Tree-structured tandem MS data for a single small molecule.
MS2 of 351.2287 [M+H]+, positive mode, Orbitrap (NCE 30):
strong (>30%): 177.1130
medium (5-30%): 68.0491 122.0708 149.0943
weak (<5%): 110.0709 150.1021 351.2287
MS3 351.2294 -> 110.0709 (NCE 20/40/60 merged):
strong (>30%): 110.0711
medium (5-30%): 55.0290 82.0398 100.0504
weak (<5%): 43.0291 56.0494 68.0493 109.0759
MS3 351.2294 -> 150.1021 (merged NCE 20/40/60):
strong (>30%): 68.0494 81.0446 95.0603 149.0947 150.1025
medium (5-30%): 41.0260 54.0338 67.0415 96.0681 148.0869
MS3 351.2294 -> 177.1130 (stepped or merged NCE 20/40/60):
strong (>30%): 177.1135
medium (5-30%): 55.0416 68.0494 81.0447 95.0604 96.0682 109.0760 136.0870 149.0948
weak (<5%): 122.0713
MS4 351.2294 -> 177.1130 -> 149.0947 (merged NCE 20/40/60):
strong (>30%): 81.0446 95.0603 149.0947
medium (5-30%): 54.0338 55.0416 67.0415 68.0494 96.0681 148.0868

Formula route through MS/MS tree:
C20H27N6+ -(C15H19N3)-> C5H8N3+
C20H27N6+ -(C12H15N3)-> C8H12N3+
C20H27N6+ -(C11H14N2)-> C9H13N4+ -(CH2N)-> C8H11N3+
formula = C20H26N6
smiles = CC(C)(C)c1nc2ccccc2n1C1CN(Cc2nnc3n2CCC3)C1
